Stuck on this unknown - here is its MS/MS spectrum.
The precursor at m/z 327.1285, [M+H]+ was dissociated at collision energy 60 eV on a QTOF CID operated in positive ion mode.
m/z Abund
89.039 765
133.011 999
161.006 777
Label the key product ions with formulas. 161.006 C9H5OS+; 133.011 C8H5S+
Peak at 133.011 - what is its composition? C8H5S+
Loss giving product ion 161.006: C8H14N4
Formula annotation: C17H18N4OS
double_bond_equivalents: 11
Substructures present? amide; benzene ring; piperidine; thiophene
Chemical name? 1-(1-benzothiophene-2-carbonyl)-4-[(1H-1,2,4-triazol-1-yl)methyl]piperidine
What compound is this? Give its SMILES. O=C(c1cc2ccccc2s1)N1CCC(Cn2cncn2)CC1
